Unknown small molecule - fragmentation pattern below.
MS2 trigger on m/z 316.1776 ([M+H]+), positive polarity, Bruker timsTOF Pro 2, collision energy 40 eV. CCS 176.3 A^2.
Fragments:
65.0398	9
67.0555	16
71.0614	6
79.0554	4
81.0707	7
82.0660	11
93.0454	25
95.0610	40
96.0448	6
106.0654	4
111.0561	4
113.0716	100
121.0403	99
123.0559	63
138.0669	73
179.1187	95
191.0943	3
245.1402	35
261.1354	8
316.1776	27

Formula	C16H21N5O2
Smiles	CCc1nnc(CC2CCC(NC(=O)c3ccnnc3C)C2)o1
